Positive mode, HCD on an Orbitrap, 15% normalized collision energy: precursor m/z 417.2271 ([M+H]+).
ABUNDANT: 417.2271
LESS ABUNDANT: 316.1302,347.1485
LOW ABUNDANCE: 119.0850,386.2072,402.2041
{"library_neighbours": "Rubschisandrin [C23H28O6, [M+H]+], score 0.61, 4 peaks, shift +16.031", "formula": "C24H32O6", "precursor_ion": "C24H33O6+", "class": "Tannins / Hydrolyzable tannins", "np_class": "Shikimates and Phenylpropanoids > Lignans", "groups": "methoxy, benzene ring", "smiles": "COc1cc2c(c(OC)c1OC)-c1c(cc(OC)c(OC)c1OC)CC(C)C(C)C2", "name": "schisandrin A", "main_genus": "Schisandra"}
